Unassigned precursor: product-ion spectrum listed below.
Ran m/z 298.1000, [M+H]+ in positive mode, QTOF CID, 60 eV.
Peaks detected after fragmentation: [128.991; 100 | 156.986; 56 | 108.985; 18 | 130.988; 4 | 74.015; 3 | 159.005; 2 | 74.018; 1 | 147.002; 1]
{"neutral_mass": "297.0932", "precursor_ion": "C15H18ClFNO2+", "fragments": "156.986 C7H3ClFO+, 128.991 C6H3ClF+, 74.015 C6H2+", "formula": "C15H17ClFNO2", "rdbe": "7", "groups": "amide; alcohol; benzene ring; piperidine; aryl fluoride; aryl chloride", "smiles": "C1CN(C(=O)c2cc(Cl)ccc2F)CCC1C1(O)CC1"}
